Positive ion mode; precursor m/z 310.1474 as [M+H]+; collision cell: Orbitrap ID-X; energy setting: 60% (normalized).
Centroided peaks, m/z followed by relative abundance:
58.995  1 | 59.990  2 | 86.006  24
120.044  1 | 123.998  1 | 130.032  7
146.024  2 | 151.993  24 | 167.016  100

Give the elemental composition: C16H23NO3S
Can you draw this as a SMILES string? CCCCOc1ccc(C(=S)N2CCOCC2)cc1OC
